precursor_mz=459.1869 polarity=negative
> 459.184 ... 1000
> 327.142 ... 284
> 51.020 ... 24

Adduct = [M-H]-
Neutral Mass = 460.1945
Candidate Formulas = C21H32O11 (-0.6 ppm), C15H33FN6O5S2 (+0.8 ppm), C17H30FN8O2PS (+1.7 ppm), C13H30F2N10O2S2 (-4.5 ppm); 101 CHNOPSFCl formulas within 5 ppm
Formula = C21H32O11
Rdbe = 6
Groups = phenol, alcohol, glycoside, benzene ring
Smiles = OCC1(O)COC(OCC2OC(OC(C)CCc3ccc(O)cc3)C(O)C(O)C2O)C1O
Main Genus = Betula
Instrument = Orbitrap ID-X
Collision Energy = NCE 20%
